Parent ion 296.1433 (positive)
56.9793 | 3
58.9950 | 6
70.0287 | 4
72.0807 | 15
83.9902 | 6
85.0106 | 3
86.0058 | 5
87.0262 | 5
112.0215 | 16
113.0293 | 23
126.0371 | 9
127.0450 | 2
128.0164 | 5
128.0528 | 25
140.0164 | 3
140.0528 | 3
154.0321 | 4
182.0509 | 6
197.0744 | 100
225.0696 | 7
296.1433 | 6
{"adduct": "[M+H]+", "neutral_mass": "295.1354", "candidate_formulas": "C14H21N3O2S (+2.0 ppm), C11H19F6NO (-3.6 ppm), C12H23FNO4P (+3.9 ppm), C19H18FNO (-4.1 ppm), C13H26ClNO2S (-4.2 ppm); 13 CHNOPSFCl formulas within 5 ppm", "formula": "C14H21N3O2S", "fragments": "197.0744 C9H13N2OS+; 128.0528 C6H10NS+; 113.0293 C5H7NS+", "smiles": "CC(NC(=O)c1cnc(C(C)C)s1)C(=O)N1CCCC1", "instrument": "Orbitrap ID-X, MSn scans merged into one pseudo-MS2", "collision_energy": "NCE 20/30/40/60 merged"}
